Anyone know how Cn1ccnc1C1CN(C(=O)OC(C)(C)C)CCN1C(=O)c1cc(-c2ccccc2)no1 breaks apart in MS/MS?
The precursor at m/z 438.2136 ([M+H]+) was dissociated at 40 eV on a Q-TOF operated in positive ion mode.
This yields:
83.0611/0.28 97.0769/1.00 109.0770/0.16 124.0881/0.15 144.0454/0.49 177.1143/0.41 193.1093/0.38 215.0832/0.16 242.0929/0.15 320.1504/0.15 338.1617/0.69 382.1510/0.24
